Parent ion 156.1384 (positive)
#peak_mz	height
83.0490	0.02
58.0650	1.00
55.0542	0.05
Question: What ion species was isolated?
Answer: [M+H]+
Question: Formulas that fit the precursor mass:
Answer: C9H17NO (+0.7 ppm)
Question: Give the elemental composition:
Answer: C9H17NO
Question: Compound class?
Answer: Piperidinones
Question: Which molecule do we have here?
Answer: Triacetonamine
Question: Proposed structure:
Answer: CC1(C)CC(=O)CC(C)(C)N1
Question: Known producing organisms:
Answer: Caroxylon tetrandrum, Agelas oroides
Question: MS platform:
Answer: Orbitrap ID-X
Question: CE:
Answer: 60% (normalized)
